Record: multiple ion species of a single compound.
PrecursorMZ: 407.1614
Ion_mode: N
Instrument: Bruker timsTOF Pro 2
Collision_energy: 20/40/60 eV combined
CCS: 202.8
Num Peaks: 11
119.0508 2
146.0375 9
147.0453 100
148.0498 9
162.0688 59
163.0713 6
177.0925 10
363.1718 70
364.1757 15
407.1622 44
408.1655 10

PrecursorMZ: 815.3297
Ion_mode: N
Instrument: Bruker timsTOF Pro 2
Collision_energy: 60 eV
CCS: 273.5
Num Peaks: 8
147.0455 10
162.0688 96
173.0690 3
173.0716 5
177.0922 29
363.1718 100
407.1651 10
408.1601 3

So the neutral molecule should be 408.1687 from 407.1614 as [M-H]-; 408.1685 from 815.3297 as [2M-H]-.
Formula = C23H24N2O5
Fragments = from the [M-H]- precursor, 363.1718 C22H23N2O3-; 177.0925 C11H13O2-; 162.0688 C10H10O2-; 147.0453 C9H7O2-; 146.0375 C9H6O2-
Smiles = C(C(=O)O)C1c2cc(OC)c(OC)cc2CCN1C(=O)c1cccc2c1ccn2C
